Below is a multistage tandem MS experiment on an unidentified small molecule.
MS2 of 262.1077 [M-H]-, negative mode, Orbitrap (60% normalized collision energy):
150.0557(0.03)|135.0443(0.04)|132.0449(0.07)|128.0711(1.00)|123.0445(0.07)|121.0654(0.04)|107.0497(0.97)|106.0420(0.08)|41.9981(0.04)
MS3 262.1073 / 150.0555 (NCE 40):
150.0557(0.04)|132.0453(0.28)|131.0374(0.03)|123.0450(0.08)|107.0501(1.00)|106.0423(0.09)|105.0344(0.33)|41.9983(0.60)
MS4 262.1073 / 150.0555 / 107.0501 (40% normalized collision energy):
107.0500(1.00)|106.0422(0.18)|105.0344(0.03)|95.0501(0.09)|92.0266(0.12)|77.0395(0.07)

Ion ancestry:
C14H16NO4-, minus C6H8O2 gives C8H8NO2-, minus CHNO gives C7H7O-
Question: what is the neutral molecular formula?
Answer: C14H17NO4
Question: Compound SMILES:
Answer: Cc1ccc(O)c(C(=O)N2CCC(C(=O)O)CC2)c1
Question: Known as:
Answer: 1-(2-hydroxy-5-methylbenzoyl)piperidine-4-carboxylic acid
